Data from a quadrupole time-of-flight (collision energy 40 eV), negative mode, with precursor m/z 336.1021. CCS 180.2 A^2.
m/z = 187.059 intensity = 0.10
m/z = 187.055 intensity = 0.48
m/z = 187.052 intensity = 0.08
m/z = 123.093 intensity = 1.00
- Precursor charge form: [M-H]-
- Predicted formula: C15H19N3O4S
- Product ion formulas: 123.093 C7H11N2-
- rdbe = 8
- Predicted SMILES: n1(CC(C)C)cnc(S(=O)(=O)Nc2ccc(CC(=O)O)cc2)c1
